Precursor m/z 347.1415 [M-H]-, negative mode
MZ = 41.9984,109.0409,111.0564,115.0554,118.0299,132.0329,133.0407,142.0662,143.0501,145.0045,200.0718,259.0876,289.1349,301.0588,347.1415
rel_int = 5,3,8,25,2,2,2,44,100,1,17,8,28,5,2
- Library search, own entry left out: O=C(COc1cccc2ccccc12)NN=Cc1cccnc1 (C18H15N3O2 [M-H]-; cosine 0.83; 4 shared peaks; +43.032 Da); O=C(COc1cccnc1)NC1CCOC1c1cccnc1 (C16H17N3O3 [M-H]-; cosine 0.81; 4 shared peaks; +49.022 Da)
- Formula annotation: C21H20N2O3
- Key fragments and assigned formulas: 289.1349 C19H17N2O-; 143.0501 C10H7O-; 115.0554 C9H7-
- Assigned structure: CCOc1cccc(C=NNC(=O)COc2ccc3ccccc3c2)c1
- Instrument: Orbitrap ID-X, MSn scans merged into one pseudo-MS2
- Which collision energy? NCE 20/30/40/60 merged
